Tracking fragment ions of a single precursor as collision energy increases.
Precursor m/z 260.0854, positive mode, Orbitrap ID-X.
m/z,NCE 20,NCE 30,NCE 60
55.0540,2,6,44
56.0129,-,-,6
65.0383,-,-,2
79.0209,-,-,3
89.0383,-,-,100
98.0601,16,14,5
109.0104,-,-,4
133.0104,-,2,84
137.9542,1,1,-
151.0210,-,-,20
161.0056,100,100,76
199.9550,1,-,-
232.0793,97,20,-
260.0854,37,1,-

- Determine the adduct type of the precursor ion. [M+H]+
- What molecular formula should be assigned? C13H13N3OS
- Resolved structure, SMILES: O=C(c1ccc(-c2csnn2)cc1)N1CCCC1
